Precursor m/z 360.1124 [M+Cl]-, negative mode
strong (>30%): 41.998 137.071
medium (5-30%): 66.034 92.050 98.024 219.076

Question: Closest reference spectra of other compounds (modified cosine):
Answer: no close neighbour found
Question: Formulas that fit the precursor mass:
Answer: C18H19N3O3 (+1.1 ppm), C10H23N5O5S (+3.1 ppm), C13H20ClN7O (+3.7 ppm); 18 CHNOPSFCl formulas within 5 ppm
Question: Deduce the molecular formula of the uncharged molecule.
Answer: C18H19N3O3
Question: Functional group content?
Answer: amide, lactam, benzene ring
Question: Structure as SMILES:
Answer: O=C(Nc1onc2c1CCCC2)C1CC(=O)N(c2ccccc2)C1
Question: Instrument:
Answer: Orbitrap ID-X
Question: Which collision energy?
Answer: NCE 60
